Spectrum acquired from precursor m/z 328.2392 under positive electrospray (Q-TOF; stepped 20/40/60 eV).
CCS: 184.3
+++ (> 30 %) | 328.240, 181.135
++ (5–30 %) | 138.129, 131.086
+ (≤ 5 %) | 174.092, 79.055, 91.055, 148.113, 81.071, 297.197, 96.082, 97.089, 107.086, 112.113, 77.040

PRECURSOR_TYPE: [M+H]+
Monoisotopic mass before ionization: 327.2311
Molecular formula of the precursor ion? C20H30N3O+
Going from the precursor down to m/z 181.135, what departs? C10H13N
Fingerprint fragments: 91.055 = benzyl/tropylium
State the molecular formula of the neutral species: C20H29N3O
What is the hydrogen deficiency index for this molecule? 8
Assigned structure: CN1C2CCCC1CC(NC(=O)N1CCc3ccccc3CC1)C2
